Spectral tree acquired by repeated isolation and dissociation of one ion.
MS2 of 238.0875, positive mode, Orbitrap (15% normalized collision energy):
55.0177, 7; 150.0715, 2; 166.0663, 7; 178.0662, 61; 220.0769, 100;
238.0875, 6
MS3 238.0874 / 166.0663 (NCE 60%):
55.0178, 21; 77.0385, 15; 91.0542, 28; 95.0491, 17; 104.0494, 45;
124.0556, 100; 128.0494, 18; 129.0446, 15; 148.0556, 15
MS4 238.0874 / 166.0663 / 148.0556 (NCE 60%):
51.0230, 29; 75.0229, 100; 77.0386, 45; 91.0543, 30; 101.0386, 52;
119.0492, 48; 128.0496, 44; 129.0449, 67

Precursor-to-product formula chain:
C12H13FNO3+, minus C3H4O2 gives C9H9FNO+, minus H2O gives C9H7FN+
{"adduct": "[M+H]+", "formula": "C12H12FNO3", "smiles": "O=C(O)CCN1C(=O)CCc2cc(F)ccc21"}
